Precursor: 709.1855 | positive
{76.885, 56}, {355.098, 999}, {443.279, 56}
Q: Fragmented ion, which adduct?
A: [2M+H]+
Q: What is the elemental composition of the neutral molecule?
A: C18H15ClN4O2
Q: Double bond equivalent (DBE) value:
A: 13
Q: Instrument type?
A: Bruker timsTOF Pro 2
Q: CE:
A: 20 eV
Q: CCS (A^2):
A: 258.7
